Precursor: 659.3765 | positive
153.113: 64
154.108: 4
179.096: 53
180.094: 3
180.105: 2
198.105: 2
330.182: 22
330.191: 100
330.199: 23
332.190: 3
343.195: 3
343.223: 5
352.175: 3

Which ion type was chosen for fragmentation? [2M+H]+. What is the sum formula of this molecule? C17H23N5O2. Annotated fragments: 330.191 C17H24N5O2+, 154.108 C6H12N5+, 153.113 C7H13N4+. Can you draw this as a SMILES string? O=C(NCc1nnc2n1CCCC2)NC(CO)Cc1ccccc1. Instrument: Bruker timsTOF Pro 2. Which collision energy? 40 eV. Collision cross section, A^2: 245.1.
